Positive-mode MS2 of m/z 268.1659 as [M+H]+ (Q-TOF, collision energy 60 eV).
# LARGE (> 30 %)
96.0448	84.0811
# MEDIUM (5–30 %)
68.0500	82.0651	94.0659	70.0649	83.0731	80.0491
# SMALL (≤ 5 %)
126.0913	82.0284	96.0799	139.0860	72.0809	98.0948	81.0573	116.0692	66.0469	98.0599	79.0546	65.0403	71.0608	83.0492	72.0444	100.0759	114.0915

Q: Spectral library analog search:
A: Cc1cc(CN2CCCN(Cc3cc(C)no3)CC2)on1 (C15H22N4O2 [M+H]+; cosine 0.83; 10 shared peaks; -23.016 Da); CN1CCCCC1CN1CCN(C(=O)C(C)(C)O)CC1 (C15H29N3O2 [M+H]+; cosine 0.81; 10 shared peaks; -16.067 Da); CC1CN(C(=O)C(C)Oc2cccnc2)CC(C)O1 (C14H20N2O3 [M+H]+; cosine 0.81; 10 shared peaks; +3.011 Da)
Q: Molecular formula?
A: C13H21N3O3
Q: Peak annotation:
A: 96.0448 C5H6NO+, 84.0811 C5H10N+, 68.0500 C4H6N+
Q: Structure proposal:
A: CC(=O)NCC1CN(Cc2cc(C)no2)CCCO1
